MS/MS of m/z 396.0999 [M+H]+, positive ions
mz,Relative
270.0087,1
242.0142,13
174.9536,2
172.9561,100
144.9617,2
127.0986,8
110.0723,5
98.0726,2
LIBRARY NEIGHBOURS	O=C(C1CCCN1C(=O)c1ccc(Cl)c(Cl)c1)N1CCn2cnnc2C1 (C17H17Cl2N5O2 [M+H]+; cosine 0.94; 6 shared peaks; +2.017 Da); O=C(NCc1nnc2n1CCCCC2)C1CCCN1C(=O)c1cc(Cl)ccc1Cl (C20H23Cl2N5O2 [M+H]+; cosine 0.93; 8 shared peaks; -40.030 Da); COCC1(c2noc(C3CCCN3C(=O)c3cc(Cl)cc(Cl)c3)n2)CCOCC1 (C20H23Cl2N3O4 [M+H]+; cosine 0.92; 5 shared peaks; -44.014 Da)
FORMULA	C17H19Cl2N5O2
SMILES	Cc1nnc(CNC(=O)C2CCCN2C(=O)c2cc(Cl)ccc2Cl)n1C
INSTRUMENT	Bruker timsTOF Pro 2
COLLISION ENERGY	40 eV
CCS	190.3
